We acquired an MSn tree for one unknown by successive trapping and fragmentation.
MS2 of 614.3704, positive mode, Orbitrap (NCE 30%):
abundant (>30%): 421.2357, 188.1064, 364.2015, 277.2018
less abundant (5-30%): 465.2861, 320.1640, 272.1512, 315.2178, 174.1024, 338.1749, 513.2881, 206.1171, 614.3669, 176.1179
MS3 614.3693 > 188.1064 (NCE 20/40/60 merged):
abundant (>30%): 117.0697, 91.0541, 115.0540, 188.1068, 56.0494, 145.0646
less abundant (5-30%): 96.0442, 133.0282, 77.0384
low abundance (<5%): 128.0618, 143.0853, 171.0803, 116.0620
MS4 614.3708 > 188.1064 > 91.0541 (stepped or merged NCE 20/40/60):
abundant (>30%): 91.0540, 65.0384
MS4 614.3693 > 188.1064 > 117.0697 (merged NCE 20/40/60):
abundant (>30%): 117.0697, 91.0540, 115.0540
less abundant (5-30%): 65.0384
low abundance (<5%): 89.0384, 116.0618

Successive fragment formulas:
C36H48N5O4+ -(C24H34N4O3)-> C12H14NO+ -(C5H7NO)-> C7H7+
C36H48N5O4+ -(C24H34N4O3)-> C12H14NO+ -(C3H5NO)-> C9H9+
Adduct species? [M+H]+. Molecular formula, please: C36H47N5O4. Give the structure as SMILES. CC(C)(C)NC(=O)C1CN(Cc2cccnc2)CCN1CC(O)CC(Cc1ccccc1)C(=O)NC1c2ccccc2CC1O. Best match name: indinavir.
